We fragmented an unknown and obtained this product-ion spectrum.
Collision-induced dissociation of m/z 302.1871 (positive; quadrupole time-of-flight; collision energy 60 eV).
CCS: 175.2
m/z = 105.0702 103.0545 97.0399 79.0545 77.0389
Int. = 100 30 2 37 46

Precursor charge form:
[M+H]+
Formula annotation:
C17H23N3O2
Propose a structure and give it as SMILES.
CCn1cc(OC2COCC2NCc2cccc(C)c2)cn1
